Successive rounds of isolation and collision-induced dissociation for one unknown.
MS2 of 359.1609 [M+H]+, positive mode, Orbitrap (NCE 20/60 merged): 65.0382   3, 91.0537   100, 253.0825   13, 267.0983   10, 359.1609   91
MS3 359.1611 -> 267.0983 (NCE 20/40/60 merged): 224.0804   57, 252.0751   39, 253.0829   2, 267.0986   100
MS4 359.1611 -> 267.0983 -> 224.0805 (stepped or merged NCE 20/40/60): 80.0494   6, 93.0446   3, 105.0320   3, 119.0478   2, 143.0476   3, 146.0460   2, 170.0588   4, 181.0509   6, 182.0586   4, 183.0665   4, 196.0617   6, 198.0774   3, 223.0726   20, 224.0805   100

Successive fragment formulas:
C20H19N6O+ -(C7H8)-> C13H11N6O+ -(C2H3O)-> C11H8N6+
{"formula": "C20H18N6O", "smiles": "COc1ccc(Nc2nc(NCc3ccccc3)c3nccnc3n2)cc1"}
